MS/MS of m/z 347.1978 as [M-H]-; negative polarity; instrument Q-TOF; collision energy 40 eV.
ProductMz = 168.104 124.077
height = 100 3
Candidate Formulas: C19H28N2O4 (+0.5 ppm), C17H30F2N2OS (+1.1 ppm), C13H29N6O3P (+3.4 ppm), C15H32N4OS2 (+9.5 ppm); 31 CHNOPSFCl formulas within 10 ppm
Formula: C19H28N2O4
Smiles: CC(C)(C)c1cnc(CCC(=O)N2C(C(=O)O)CC3CCCCC32)o1
